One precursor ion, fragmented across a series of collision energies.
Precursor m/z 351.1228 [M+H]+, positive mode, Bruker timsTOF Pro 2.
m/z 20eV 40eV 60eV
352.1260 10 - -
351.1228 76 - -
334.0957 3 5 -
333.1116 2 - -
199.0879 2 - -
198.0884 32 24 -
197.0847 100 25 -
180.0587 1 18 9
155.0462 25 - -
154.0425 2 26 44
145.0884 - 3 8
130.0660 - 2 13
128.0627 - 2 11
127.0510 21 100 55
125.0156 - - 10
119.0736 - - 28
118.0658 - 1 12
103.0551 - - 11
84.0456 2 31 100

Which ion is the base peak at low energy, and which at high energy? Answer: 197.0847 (C10H14ClN2+) and 84.0456 (C4H6NO+), respectively.
fragments	197.0847 C10H14ClN2+, 180.0587 C10H11ClN+, 154.0425 C8H9ClN+, 130.0660 C9H8N+, 128.0627 C10H8+, 127.0510 C5H7N2O2+, 125.0156 C7H6Cl+, 119.0736 C8H9N+
formula	C16H19ClN4O3
smiles	O=C1CCN(CC(=O)N2CCNCC2c2cccc(Cl)c2)C(=O)N1
